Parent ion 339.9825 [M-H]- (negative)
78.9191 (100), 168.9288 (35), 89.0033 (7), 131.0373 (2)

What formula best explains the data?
C13H12BrNO5
Informative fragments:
78.9191 = bromide
Canonical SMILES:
c1c(C(=O)NC2(C)CCOC2=O)cc2c(c1Br)OCO2
MS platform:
Bruker timsTOF Pro 2
CE:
60 eV
Collision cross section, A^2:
169.3
